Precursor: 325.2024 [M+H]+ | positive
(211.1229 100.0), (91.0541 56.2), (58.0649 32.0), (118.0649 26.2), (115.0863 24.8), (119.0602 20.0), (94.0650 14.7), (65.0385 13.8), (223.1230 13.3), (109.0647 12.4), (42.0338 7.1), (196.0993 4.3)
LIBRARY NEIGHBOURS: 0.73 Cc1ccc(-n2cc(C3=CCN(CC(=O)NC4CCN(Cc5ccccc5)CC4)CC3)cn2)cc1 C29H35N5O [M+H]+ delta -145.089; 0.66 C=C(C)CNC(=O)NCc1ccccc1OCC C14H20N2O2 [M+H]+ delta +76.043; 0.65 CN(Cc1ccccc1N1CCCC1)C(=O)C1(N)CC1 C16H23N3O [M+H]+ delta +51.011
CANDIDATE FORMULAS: C19H24N4O (+0.3 ppm), C11H26ClFN8 (-0.5 ppm), C9H22F2N10O (+1.6 ppm), C16H33FOS2 (-1.7 ppm); 11 CHNOPSFCl formulas within 5 ppm
FORMULA: C19H24N4O
FRAGMENTS: 211.1229 C14H15N2+, 119.0602 C7H7N2+, 118.0649 C8H8N+, 115.0863 C5H11N2O+, 94.0650 C6H8N+, 91.0541 C7H7+, 65.0385 C5H5+, 58.0649 C3H8N+
GROUPS: amide, tertiary amine, benzene ring, pyrazole
SMILES: CCNC(=O)CN1CC=C(c2cnn(-c3ccc(C)cc3)c2)CC1
INSTRUMENT: Orbitrap ID-X, MSn scans merged into one pseudo-MS2
COLLISION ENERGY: NCE 15/20/40/60 merged
